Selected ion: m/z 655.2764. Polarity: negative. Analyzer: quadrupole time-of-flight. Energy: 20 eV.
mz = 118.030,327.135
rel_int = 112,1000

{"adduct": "[2M-H]-", "formula": "C18H20N2O4", "fragments": "327.135 C18H19N2O4-; 118.030 C7H4NO-", "smiles": "N#Cc1ccc(OCC(=O)N2C(C(=O)O)CC3CCCCC32)cc1"}
